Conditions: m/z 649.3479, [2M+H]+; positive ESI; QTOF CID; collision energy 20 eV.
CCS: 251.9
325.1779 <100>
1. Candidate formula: C17H20N6O
2. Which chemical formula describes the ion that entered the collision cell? C34H41N12O2+
3. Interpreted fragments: 325.1779 C17H21N6O+
